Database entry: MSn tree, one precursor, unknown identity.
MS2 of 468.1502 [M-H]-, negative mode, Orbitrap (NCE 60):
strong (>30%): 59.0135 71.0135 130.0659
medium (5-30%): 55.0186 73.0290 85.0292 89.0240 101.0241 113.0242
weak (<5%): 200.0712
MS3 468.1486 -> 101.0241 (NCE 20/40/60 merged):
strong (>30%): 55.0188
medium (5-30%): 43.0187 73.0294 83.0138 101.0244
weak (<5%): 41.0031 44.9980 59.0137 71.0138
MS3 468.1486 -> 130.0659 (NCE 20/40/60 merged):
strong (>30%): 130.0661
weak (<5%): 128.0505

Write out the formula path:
C21H26NO11- -(C17H21NO8)-> C4H5O3-
C21H26NO11- -(C12H18O11)-> C9H8N-
Composition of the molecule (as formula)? C21H27NO11. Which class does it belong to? Indoles and derivatives / Indolyl carboxylic acids and derivatives. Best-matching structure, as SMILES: C1OC(n2cc(CC(=O)O)c3ccccc32)C(OC2OC(CO)C(O)C(O)C2O)C(O)C1O.
